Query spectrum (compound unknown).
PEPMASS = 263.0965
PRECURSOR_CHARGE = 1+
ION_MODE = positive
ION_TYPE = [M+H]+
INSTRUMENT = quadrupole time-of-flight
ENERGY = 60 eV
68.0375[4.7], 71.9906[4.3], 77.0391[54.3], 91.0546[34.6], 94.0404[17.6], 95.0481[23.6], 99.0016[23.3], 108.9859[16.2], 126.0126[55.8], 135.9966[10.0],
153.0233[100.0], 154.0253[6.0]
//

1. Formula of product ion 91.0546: C7H7+
2. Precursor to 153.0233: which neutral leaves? C7H10O
3. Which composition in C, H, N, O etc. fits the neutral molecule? C12H14N4OS
4. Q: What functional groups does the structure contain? thioether, imidazole, pyrimidine
5. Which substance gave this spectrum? 8-[({7-oxabicyclo[2.2.1]heptan-2-yl}methyl)sulfanyl]-7H-purine
6. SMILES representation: c1ncc2[nH]c(SCC3CC4CCC3O4)nc2n1
